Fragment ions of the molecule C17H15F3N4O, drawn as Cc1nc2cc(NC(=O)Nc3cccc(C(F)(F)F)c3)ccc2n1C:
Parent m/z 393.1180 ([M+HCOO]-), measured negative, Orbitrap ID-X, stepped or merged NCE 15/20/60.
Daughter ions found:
             m/z    интенсивность
         44.9977             0.03
        145.0636             0.06
        160.0371             1.00
        347.1117             0.38
